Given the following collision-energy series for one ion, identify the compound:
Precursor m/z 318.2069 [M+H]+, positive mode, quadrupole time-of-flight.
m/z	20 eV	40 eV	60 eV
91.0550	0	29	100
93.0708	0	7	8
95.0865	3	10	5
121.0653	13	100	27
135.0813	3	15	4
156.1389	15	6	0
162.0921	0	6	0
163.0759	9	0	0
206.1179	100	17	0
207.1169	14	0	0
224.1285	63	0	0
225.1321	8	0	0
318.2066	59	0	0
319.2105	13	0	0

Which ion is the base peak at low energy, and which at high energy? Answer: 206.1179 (C12H16NO2+) and 91.0550 (C7H7+), respectively.
Best-fit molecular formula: C19H27NO3. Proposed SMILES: COc1ccccc1CCC(=O)N1CCOCC12CCCCC2.
